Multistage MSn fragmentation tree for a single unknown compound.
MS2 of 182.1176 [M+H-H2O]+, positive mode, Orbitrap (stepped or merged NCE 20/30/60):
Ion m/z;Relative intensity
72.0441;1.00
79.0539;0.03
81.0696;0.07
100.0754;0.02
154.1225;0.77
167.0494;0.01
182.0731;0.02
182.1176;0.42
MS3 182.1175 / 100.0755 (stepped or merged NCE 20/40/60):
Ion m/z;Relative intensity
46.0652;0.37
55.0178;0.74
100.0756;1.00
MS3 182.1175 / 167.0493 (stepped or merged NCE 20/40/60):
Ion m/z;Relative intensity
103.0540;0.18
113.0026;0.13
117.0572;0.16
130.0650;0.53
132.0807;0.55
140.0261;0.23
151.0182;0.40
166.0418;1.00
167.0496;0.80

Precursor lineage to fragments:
C10H16NO2+, minus C5H6O gives C5H10NO+
FORMULA	C10H17NO3
SMILES	CN(C)C(=O)C1CCC(C(=O)O)CC1
NAME	4-(dimethylcarbamoyl)cyclohexane-1-carboxylic acid
